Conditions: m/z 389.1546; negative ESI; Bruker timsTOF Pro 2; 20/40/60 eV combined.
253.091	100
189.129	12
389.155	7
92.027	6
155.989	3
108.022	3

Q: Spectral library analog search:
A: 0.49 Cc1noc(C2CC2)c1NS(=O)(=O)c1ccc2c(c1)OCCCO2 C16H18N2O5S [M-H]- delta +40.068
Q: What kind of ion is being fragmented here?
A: [M-H]-
Q: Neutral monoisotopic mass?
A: 390.1613
Q: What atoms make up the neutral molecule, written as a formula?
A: C20H26N2O4S
Q: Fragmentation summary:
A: 253.091 C13H17O3S-; 189.129 C13H17O-; 155.989 C6H4O3S-; 92.027 C6H4O-
Q: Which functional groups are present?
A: sulfonamide; benzene ring
Q: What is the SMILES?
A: Cc1noc(C2CC2)c1NS(=O)(=O)c1ccc(OCC2CCCCC2)cc1
